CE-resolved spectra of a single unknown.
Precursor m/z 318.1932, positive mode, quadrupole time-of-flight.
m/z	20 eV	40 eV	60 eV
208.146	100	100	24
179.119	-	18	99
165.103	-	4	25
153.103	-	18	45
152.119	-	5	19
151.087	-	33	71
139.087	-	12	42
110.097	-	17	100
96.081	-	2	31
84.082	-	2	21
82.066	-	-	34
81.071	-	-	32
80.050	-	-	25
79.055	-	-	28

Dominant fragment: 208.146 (C11H18N3O+) at low energy, 110.097 (C7H12N+) at high energy.
The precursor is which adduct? [M+H]+
Fragmentation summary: 208.146 C11H18N3O+, 179.119 C10H15N2O+, 165.103 C9H13N2O+, 153.103 C8H13N2O+, 152.119 C8H14N3+, 151.087 C8H11N2O+, 139.087 C7H11N2O+, 110.097 C7H12N+
Candidate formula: C16H23N5O2
Best-matching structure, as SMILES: CCc1nnc(C2CCCN(Cc3nc(C4CC4)no3)C2C)o1
